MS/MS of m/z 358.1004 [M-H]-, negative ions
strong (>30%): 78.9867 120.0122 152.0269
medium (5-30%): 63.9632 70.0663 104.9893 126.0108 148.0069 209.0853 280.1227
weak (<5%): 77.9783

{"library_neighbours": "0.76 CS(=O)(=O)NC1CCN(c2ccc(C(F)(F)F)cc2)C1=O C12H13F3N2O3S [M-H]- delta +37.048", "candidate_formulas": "C12H17N5O8 (-0.1 ppm), C15H22ClN3O3S (+1.8 ppm), C17H10FN9 (+9.3 ppm), C9H11F6N9 (+9.8 ppm); 96 CHNOPSFCl formulas within 10 ppm", "formula": "C15H22ClN3O3S", "smiles": "C1CN(C(=O)C(C)NS(C)(=O)=O)CCN(c2ccccc2Cl)C1", "instrument": "Bruker timsTOF Pro 2", "collision_energy": "40 eV", "ccs": "180.1"}
